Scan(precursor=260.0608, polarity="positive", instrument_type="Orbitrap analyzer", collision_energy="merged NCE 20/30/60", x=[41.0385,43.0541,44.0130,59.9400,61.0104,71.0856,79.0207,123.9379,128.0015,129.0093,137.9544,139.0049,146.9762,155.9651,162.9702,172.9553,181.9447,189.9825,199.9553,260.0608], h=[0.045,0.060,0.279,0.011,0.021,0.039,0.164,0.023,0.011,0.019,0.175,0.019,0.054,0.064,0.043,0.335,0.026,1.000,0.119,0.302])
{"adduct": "[M+H]+", "formula": "C12H15Cl2NO", "smiles": "CCCC(C)NC(=O)c1ccc(Cl)c(Cl)c1"}
